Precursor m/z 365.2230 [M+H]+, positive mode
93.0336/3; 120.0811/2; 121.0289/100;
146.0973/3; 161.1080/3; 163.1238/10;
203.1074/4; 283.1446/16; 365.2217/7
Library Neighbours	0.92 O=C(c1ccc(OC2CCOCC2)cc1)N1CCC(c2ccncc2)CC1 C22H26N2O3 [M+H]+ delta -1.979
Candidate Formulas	C23H28N2O2 (+1.8 ppm), C13H29FN8OS (-3.2 ppm), C15H33ClN6S (-5.1 ppm), C18H26F2N6 (-8.2 ppm); 35 CHNOPSFCl formulas within 10 ppm
Formula	C23H28N2O2
Smiles	O=C(c1ccc(OC2CCCCC2)cc1)N1CCC(c2ccncc2)CC1
Name	4-{1-[4-(cyclohexyloxy)benzoyl]piperidin-4-yl}pyridine
Instrument	Bruker timsTOF Pro 2
Collision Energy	40 eV
Ccs	211.4
